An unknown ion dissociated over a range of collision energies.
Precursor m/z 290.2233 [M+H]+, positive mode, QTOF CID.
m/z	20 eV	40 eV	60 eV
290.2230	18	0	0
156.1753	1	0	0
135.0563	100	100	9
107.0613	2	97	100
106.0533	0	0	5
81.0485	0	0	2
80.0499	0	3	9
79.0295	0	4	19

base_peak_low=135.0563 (C7H7N2O+); base_peak_high=107.0613 (C6H7N2+)
Question: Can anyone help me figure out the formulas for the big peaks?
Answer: 135.0563 C7H7N2O+; 107.0613 C6H7N2+; 79.0295 C4H3N2+
Question: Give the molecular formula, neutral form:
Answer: C17H27N3O
Question: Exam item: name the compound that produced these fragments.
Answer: 1-(2,2-dipropylpyrrolidin-1-yl)-3-(pyrazin-2-yl)propan-1-one
Question: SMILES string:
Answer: C1CCN(C(=O)CCc2cnccn2)C1(CCC)CCC
